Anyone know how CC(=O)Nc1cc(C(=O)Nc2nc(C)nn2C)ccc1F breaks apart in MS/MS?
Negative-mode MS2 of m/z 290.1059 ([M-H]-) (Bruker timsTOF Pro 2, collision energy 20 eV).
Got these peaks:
30-100%: 270.099 [C13H12N5O2-]; 290.107 [C13H13FN5O2-]
5-30%: 132.045 [C8H6NO-]
0-5%: 152.051; 248.095 [C11H11FN5O-]; 271.107 [C13H13N5O2-]
